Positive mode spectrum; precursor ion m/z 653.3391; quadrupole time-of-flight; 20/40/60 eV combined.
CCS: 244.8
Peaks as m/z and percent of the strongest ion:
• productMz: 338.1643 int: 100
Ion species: [2M+Na]+. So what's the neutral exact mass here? 315.1747. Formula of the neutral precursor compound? C18H22FN3O. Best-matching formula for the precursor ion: C36H44F2N6NaO2+.
